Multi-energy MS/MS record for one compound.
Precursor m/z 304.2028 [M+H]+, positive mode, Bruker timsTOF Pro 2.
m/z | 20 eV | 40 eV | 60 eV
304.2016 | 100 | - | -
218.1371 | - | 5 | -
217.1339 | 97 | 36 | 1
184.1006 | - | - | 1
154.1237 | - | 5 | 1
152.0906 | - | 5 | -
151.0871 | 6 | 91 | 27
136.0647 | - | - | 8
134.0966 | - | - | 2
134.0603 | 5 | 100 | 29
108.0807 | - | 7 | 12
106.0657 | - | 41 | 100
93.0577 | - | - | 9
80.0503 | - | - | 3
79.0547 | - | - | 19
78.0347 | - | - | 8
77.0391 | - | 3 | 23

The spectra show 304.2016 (C17H26N3O2+) as the strongest signal at low energy, with 106.0657 (C7H8N+) taking its place at high energy.
Q: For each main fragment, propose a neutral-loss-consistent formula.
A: 217.1339 C13H17N2O+, 151.0871 C8H11N2O+, 134.0603 C8H8NO+, 108.0807 C7H10N+, 106.0657 C7H8N+, 79.0547 C6H7+, 77.0391 C6H5+
Q: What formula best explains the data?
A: C17H25N3O2
Q: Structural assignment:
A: CCc1cncc(C(=O)NC2CCCC2N2CCC(O)C2)c1
Q: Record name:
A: 5-ethyl-N-[(1R,2S)-2-(3-hydroxypyrrolidin-1-yl)cyclopentyl]pyridine-3-carboxamide
